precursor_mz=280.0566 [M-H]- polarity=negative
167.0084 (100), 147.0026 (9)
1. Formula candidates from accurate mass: C12H12FN3O2S (+1.6 ppm), C5H15ClF2N5O2P (+6.7 ppm), C14H13ClFNO2 (+7.1 ppm), C5H12F4N5O2P (-9.2 ppm); 38 CHNOPSFCl formulas within 10 ppm
2. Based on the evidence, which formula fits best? C12H12FN3O2S
3. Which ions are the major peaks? 167.0084 C7H4FN2S-, 147.0026 C7H3N2S-
4. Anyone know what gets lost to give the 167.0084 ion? C5H7NO2
5. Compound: 3-acetamido-N-(6-fluoro-1,3-benzothiazol-2-yl)propanamide
6. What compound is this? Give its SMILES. CC(=O)NCCC(=O)Nc1nc2ccc(F)cc2s1
7. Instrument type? Bruker timsTOF Pro 2
8. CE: 40 eV
9. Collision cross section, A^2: 162.3
